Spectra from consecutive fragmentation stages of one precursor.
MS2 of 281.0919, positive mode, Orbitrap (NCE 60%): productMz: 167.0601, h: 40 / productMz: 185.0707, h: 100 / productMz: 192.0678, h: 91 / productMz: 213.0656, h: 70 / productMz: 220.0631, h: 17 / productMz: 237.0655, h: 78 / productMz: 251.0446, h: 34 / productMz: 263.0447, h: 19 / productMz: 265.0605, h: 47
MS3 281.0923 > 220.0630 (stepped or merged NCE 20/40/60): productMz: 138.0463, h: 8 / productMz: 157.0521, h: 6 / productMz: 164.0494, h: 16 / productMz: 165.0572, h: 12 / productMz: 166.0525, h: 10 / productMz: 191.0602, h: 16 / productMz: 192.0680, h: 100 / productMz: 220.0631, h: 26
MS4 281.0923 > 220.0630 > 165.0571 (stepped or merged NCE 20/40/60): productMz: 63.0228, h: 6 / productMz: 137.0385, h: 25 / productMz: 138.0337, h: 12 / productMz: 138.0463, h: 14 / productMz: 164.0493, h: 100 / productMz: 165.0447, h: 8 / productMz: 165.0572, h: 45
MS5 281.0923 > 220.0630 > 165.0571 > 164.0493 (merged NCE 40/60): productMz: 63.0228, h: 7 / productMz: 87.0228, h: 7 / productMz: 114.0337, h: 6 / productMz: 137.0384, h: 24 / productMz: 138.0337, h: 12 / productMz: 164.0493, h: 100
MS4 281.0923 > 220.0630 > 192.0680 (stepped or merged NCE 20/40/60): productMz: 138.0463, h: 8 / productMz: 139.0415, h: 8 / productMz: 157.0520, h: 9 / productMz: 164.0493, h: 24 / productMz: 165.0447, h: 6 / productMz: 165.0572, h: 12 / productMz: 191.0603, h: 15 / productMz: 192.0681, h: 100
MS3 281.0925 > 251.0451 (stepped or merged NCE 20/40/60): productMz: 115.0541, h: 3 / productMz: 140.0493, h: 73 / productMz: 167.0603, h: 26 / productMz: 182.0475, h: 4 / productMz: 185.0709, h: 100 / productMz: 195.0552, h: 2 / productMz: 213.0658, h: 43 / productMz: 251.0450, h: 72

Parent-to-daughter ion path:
C16H13N2O3+ -(C2H5O2)-> C14H8N2O+ -(C2HNO)-> C12H7N+ -(H)-> C12H6N+
C16H13N2O3+ -(C2H5O2)-> C14H8N2O+ -(CO)-> C13H8N2+
C16H13N2O3+ -(C2H6)-> C14H7N2O3+
{"adduct": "[M+H]+", "formula": "C16H12N2O3", "class": "Alkaloids and derivatives / Indolonaphthyridine alkaloids", "smiles": "c1ccc2c3ccnc4c(OC)c(OC)c(=O)n(c2c1)c43", "name": "4,5-DIMETHOXYCANTHIN-6-ONE"}
